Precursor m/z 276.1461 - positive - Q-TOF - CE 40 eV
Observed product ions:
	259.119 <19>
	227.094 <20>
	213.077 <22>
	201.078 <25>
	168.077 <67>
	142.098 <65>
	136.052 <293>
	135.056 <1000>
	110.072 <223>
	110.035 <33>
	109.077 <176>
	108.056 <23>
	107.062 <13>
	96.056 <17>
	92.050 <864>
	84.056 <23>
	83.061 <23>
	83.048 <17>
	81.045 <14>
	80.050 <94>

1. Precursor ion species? [M+H]+
2. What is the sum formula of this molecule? C13H17N5O2
3. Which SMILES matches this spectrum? COCCn1ccc(NC(=O)NCc2cccnc2)n1
4. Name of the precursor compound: 3-[1-(2-methoxyethyl)-1H-pyrazol-3-yl]-1-[(pyridin-3-yl)methyl]urea
